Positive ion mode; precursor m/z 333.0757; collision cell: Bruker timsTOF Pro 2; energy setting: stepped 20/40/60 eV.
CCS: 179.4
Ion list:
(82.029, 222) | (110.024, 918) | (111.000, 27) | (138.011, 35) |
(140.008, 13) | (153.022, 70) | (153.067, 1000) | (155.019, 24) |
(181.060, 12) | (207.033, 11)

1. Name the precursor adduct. [M+H]+
2. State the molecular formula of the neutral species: C15H13ClN4O3
3. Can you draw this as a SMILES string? c1c(C)noc1C(=O)NC(C)c1nc(-c2ccc(Cl)cc2)no1
4. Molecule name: N-{1-[3-(4-chlorophenyl)-1,2,4-oxadiazol-5-yl]ethyl}-3-methyl-1,2-oxazole-5-carboxamide
